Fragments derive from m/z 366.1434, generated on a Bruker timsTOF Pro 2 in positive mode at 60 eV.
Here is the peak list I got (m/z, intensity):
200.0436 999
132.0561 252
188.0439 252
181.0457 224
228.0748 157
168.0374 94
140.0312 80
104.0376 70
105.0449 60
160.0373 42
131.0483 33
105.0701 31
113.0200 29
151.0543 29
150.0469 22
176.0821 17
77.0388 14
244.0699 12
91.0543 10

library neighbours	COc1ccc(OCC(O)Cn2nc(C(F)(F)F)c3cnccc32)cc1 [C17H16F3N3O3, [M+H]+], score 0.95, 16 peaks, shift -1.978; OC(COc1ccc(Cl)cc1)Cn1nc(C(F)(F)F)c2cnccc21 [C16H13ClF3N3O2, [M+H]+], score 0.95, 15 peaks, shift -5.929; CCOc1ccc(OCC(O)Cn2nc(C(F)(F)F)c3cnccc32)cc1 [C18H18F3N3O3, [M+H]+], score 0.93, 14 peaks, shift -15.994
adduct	[M+H]+
candidate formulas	C19H22F2NO2P (+1.4 ppm), C18H18F3N3O2 (+2.8 ppm), C8H22F3N9S2 (-8.3 ppm), C10H20FN9O3S (-8.9 ppm), C10H26ClFN5O4P (-9.2 ppm); 87 CHNOPSFCl formulas within 10 ppm
formula	C18H18F3N3O2
name	1-(2,4-dimethylphenoxy)-3-[3-(trifluoromethyl)-1H-pyrazolo[4,3-c]pyridin-1-yl]propan-2-ol
smiles	Cc1ccc(OCC(O)Cn2nc(C(F)(F)F)c3cnccc32)c(C)c1
